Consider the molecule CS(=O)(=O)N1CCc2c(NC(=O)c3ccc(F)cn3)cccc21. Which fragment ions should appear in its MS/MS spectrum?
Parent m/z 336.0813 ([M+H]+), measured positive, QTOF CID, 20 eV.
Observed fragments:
96.0250 5 C5H3FN+
124.0199 18 C6H3FNO+
238.0783 13 C14H9FN3+
256.0888 25 C14H11FN3O+
257.0965 100 C14H12FN3O+
318.0717 20 C15H13FN3O2S+
336.0815 31 C15H15FN3O3S+
